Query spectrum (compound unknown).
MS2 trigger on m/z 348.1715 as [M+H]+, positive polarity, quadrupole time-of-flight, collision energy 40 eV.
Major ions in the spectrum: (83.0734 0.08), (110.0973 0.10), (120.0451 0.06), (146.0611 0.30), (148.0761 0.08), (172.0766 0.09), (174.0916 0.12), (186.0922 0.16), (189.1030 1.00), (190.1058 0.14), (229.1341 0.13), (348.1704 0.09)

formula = C21H21N3O2
smiles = N#Cc1cccc(OCCN2CCCC(c3nc4ccccc4o3)C2)c1
